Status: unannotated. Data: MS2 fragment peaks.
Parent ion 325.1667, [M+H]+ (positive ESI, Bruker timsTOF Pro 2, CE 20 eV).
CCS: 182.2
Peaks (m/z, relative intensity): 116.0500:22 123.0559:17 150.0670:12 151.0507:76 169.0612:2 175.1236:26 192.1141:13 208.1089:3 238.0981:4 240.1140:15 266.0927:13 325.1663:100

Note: [M+H]+ assumed; M = 325.1667 - 1.0073 = 324.1594 Da.
Of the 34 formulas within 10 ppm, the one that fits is C18H20N4O2 (+2.5 ppm, RDBE 11).
Which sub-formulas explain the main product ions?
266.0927 C15H12N3O2+, loss of C3H9N
240.1140 C14H14N3O+, loss of C4H7NO
238.0981 C14H12N3O+, loss of C4H9NO
192.1141 C10H14N3O+, loss of C8H7NO
175.1236 C11H15N2+, loss of C7H6N2O2
151.0507 C7H7N2O2+, loss of C11H14N2
150.0670 C7H8N3O+, loss of C11H13NO
123.0559 C6H7N2O+, loss of C12H14N2O
116.0500 C8H6N+, loss of C10H15N3O2
Structural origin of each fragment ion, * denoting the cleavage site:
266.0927 *CN(Cc1ccc(*)cc1)C(=O)c1nc(C)c(C)[nH]c1=O
175.1236 *N(CCC)Cc1ccc(C#N)cc1
151.0507 *C(=O)c1nc(C)c(C)[nH]c1=O
123.0559 *c1nc(C)c(C)[nH]c1=O
Identified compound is N-[(4-cyanophenyl)methyl]-5,6-dimethyl-3-oxo-N-propyl-3,4-dihydropyrazine-2-carboxamide; C18H20N4O2; CCCN(Cc1ccc(C#N)cc1)C(=O)c1nc(C)c(C)[nH]c1=O
